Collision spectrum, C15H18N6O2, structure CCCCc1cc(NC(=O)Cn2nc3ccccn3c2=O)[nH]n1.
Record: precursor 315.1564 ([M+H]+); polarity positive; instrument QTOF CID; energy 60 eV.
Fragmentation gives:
strong (>30%): 78.034 [C5H4N+]
medium (5-30%): 84.056 [C3H6N3+] 92.037 [C5H4N2+] 95.060 [C5H7N2+] 107.048 110.035 [C4H4N3O+] 120.032 140.119 [C7H14N3+] 148.051 [C7H6N3O+] 150.103 [C8H12N3+] 166.098 [C8H12N3O+]
weak (<5%): 105.045 [C6H5N2+]
